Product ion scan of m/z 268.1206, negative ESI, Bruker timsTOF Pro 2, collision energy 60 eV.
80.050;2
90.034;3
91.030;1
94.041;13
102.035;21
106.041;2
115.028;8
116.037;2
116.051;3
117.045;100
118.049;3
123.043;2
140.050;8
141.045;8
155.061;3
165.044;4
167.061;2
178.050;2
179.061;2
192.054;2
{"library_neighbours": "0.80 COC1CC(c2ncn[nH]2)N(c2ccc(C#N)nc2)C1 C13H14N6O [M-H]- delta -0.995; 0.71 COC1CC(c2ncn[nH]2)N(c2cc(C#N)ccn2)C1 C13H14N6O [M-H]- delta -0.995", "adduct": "[M-H]-", "candidate_formulas": "C14H15N5O (+0.8 ppm), C11H24FNOS2 (-1.7 ppm), C13H19NO5 (+5.8 ppm), C11H21F2NO2S (+6.6 ppm), C7H20N5O4P (+9.6 ppm); 16 CHNOPSFCl formulas within 10 ppm", "formula": "C14H15N5O", "smiles": "COC1CN(c2ccc(C#N)cc2)CC1c1c[nH]nn1"}
